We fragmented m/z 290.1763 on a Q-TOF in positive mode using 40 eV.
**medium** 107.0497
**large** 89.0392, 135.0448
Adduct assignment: [M+H]+
Predicted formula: C17H23NO3
Q: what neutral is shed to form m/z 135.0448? C9H17NO
Contained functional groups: amide; alcohol; benzene ring; piperidine
Deduced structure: O=C(c1cccc(CO)c1)N1CCC(C2CCCO2)CC1
